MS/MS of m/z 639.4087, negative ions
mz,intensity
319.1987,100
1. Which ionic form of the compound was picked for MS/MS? [2M-H]-
2. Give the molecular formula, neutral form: C14H24N8O
3. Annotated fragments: 319.1987 C14H23N8O-
4. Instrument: Bruker timsTOF Pro 2
5. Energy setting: 20 eV
6. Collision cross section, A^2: 258.0
